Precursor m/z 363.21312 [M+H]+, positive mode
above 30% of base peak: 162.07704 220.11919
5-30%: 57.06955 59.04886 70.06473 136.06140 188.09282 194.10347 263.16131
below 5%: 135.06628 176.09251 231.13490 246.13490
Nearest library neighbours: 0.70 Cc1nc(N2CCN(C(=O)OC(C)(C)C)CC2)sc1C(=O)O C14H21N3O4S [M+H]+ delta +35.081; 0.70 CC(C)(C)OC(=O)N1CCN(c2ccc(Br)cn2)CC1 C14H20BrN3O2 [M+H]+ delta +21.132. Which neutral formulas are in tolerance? C22H28F2O2 (+0.3 ppm), C14H30ClF3N4O (-0.5 ppm), C12H26F4N6O2 (+1.4 ppm), C17H26N6O3 (-2.2 ppm); 21 CHNOPSFCl formulas within 5 ppm. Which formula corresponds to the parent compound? C17H26N6O3. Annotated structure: c12ncnc(N3CCN(C(=O)OC(C)(C)C)CC3)c1ncn2CCOC. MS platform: Orbitrap ID-X. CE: NCE 60%.
